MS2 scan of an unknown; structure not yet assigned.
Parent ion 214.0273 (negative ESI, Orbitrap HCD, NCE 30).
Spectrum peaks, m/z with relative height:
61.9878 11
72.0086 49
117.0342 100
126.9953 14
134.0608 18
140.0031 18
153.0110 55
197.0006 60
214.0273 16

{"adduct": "[M-H]-", "neutral_mass": "215.0349", "precursor_ion": "C9H9ClNO3-", "fragments": "197.0006 C9H6ClO3-; 153.0110 C8H6ClO-; 140.0031 C7H5ClO-; 134.0608 C8H8NO-; 126.9953 C6H4ClO-; 117.0342 C8H5O-; 72.0086 C2H2NO2-", "neutral_losses": "H3N (ammonia) to 197.0006", "formula": "C9H10ClNO3", "rdbe": "5", "class": "Carboxylic acids and derivatives / Amino acids, peptides, and analogues", "np_class": "Amino acids and Peptides > Small peptides", "groups": "carboxylic acid, phenol, primary amine, benzene ring, aryl chloride", "name": "3-Chloro-L-tyrosine", "smiles": "O=C(O)C(N)Cc1ccc(O)c(Cl)c1"}
